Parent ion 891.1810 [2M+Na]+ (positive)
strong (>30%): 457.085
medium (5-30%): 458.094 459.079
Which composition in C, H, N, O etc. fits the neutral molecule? C19H23BrN4O3
Instrument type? Bruker timsTOF Pro 2
Energy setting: 20/40/60 eV combined
Collision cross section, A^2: 276.1
